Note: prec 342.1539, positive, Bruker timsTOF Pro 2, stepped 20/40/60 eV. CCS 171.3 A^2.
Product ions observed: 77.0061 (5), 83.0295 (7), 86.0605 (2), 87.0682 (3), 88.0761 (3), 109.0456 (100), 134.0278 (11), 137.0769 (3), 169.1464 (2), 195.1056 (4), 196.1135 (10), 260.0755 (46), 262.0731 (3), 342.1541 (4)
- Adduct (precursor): [M+H]+
- Anyone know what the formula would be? C17H24FNO3S
- Structural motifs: amide; benzene ring; aryl fluoride
- Candidate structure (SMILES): CC(C(=O)N(C)C1CCCCC1)S(=O)(=O)Cc1cccc(F)c1
